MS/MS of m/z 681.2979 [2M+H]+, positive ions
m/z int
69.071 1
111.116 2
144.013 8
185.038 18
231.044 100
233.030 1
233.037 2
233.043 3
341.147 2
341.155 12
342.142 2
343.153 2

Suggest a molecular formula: C16H24N2O4S. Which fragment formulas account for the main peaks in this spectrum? 231.044 C8H11N2O4S+; 185.038 C7H9N2O2S+; 144.013 C5H6NO2S+. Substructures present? ester; sulfonamide; pyridine; long alkyl chain. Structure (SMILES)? N(C)(CC(=O)OC1CCCCCCC1)S(=O)(=O)c1cccnc1. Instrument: Bruker timsTOF Pro 2. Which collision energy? 60 eV. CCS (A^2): 261.5.
